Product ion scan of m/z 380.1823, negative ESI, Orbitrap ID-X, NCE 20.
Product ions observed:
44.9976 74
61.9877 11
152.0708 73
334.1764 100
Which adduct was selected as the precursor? [M+HCOO]-
What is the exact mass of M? 335.1845
Candidate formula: C17H25N3O4
Annotated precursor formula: C18H26N3O6-
Losses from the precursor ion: CH2O2 (formic acid from the adduct) to 334.1764
Report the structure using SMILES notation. COc1cc(NC(=O)NC2CN(C3CCOCC3)C2)cc(OC)c1
